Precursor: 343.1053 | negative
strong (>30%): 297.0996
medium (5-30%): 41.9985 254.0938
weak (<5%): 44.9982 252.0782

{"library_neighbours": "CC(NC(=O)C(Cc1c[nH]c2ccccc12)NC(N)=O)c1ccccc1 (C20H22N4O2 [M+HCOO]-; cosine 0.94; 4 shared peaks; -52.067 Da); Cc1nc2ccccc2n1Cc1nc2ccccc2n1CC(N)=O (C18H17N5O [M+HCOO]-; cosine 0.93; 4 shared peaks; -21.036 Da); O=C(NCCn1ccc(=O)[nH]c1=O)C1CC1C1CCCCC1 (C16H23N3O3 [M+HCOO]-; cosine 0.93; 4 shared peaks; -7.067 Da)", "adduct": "[M+HCOO]-", "formula": "C15H14N4O3", "precursor_ion": "C16H15N4O5-", "groups": "amide; benzene ring; pyridine", "smiles": "NC(=O)c1cccc(C(=O)NC(C(N)=O)c2ccccc2)n1", "instrument": "Orbitrap ID-X", "collision_energy": "NCE 15"}
